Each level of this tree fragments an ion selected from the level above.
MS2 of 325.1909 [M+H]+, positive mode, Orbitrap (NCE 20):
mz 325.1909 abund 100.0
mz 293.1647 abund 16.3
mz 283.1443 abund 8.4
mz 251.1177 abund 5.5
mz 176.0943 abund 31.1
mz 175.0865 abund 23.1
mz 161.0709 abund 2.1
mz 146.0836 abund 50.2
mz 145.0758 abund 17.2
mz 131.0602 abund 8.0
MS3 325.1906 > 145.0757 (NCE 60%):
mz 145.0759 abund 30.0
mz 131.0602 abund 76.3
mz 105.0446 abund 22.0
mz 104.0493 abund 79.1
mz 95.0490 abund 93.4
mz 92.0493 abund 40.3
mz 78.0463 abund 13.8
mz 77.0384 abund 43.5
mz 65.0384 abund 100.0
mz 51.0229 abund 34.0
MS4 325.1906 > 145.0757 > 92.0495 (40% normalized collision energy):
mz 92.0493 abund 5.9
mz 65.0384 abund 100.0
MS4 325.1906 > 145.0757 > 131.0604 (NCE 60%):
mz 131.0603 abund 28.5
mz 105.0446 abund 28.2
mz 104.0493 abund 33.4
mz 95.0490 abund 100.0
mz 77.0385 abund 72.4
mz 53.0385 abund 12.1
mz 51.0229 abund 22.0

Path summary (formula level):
C20H25N2O2+ -(C11H16O2)-> C9H9N2+ -(C3H3N)-> C6H6N+
C20H25N2O2+ -(C11H16O2)-> C9H9N2+ -(CH2)-> C8H7N2+
Question: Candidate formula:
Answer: C20H24N2O2
Question: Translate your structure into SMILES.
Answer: COCn1c(COc2cc(C)ccc2C(C)C)nc2ccccc21
Question: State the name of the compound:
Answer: 2-[(2-isopropyl-5-methylphenoxy)methyl]-1-(methoxymethyl)-1H-benzimidazole
